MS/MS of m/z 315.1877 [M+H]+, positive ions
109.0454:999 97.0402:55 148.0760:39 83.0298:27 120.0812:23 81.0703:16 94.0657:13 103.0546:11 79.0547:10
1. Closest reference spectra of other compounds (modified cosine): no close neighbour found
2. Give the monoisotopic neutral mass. 314.1794
3. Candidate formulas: C16H24F2N2O2 (-0.5 ppm), C21H27Cl (+0.9 ppm), C19H23FN2O (+3.1 ppm), C19H26N2S (-4.0 ppm), C22H22N2 (+6.8 ppm); 23 CHNOPSFCl formulas within 10 ppm
4. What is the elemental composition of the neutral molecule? C19H23FN2O
5. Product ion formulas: 148.0760 C9H10NO+; 109.0454 C7H6F+; 97.0402 C4H5N2O+
6. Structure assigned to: 1-cyano-N-[1-(4-fluorophenyl)butan-2-yl]spiro[2.4]heptane-1-carboxamide
7. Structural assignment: CCC(Cc1ccc(F)cc1)NC(=O)C1(C#N)CC12CCCC2
8. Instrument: Bruker timsTOF Pro 2
9. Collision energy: 40 eV
10. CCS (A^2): 175.6
